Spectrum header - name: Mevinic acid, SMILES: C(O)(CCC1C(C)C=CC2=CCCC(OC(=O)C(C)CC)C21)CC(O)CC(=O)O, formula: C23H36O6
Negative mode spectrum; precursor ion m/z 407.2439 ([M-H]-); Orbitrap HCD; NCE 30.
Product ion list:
strong (>30%): 59.013 [C2H3O2-] 101.060 [C5H9O2-] 85.029 [C4H5O2-] 305.174 [C18H25O4-]
medium (5-30%): 407.242 [C23H35O6-]
weak (<5%): 41.003 [C2HO-] 43.019 [C2H3O-]
